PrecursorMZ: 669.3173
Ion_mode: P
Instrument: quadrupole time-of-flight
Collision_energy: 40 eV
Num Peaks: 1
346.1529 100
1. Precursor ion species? [2M+Na]+
2. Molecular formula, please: C19H21N3O2
